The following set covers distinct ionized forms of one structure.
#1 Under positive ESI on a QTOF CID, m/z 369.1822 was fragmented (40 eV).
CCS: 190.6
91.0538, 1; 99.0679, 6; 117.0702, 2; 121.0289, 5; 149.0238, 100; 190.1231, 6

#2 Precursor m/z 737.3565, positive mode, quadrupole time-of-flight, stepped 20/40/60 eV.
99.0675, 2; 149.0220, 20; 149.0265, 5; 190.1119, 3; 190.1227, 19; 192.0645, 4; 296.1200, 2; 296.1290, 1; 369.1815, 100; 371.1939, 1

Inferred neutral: 368.1749 from 369.1822 as [M+H]+, 368.1746 from 737.3565 as [2M+H]+
1. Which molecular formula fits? C21H24N2O4
2. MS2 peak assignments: from the [2M+H]+ precursor, 369.1815 C21H25N2O4+; 192.0645 C10H10NO3+; 190.1227 C12H16NO+; 149.0220 C8H5O3+
3. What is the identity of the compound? 3-[methyl({[(2S,3S)-4-methyl-3-phenylmorpholin-2-yl]methyl})carbamoyl]benzoic acid
4. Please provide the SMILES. CN(CC1OCCN(C)C1c1ccccc1)C(=O)c1cccc(C(=O)O)c1
